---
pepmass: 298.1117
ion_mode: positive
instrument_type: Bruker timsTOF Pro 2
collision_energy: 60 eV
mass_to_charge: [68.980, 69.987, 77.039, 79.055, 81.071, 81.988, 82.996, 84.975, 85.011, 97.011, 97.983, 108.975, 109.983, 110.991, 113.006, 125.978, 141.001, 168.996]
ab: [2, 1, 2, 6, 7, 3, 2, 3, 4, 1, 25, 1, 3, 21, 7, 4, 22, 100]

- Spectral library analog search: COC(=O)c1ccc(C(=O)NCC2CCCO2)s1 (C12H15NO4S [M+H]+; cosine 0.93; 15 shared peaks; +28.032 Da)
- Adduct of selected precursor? [M+H]+
- Monoisotopic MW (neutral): 297.1035
- Composition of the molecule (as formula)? C14H19NO4S
- Determine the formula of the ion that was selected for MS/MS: C14H20NO4S+
- Unsaturation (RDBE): 6
- Name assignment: methyl 5-{[(1R,2R)-2-methoxycyclohexyl]carbamoyl}thiophene-2-carboxylate
- What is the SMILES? COC(=O)c1ccc(C(=O)NC2CCCCC2OC)s1
